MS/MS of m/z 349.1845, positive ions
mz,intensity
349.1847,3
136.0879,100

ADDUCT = [M+H]+
FORMULA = C18H22F2N4O
SMILES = CCCN(Cc1ccc(F)cc1F)C(=O)C1NCCc2c1cnn2C
INSTRUMENT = Bruker timsTOF Pro 2
COLLISION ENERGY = 20 eV
CCS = 182.9
